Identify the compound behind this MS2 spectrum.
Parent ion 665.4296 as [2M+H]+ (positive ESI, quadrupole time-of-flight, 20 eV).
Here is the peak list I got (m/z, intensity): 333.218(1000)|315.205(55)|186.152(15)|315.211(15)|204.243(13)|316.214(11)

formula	C19H28N2O3
smiles	CCOC1CC(O)C12CCN(C(=O)C(N)Cc1ccccc1)CC2
